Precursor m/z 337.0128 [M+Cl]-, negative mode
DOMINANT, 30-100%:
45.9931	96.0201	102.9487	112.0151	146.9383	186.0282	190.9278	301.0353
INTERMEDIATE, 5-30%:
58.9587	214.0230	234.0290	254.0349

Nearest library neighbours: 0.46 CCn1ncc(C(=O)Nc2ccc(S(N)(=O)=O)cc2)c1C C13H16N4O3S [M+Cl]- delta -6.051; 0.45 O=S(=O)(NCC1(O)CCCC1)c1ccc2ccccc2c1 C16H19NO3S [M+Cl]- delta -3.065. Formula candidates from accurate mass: C7H16FN4O2PS2 (-0.8 ppm), C8H7F5N4O3 (-1.4 ppm), C11H6F4N4O2 (+2.4 ppm); 34 CHNOPSFCl formulas within 5 ppm. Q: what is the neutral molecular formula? C8H7F5N4O3. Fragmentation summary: 301.0353 C8H6F5N4O3-, 254.0349 C8H5F5N3O-, 234.0290 C8H4F4N3O-, 214.0230 C8H3F3N3O-, 112.0151 C3H2N3O2-, 96.0201 C3H2N3O-, 45.9931 NO2-. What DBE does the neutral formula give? 5. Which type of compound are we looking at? Organic nitro compounds. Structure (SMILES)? O=C(Cn1ccnc1[N+](=O)[O-])NCC(F)(F)C(F)(F)F. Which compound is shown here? EF-5. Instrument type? Orbitrap ID-X, MSn scans merged into one pseudo-MS2. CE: merged NCE 15/20/40/60.
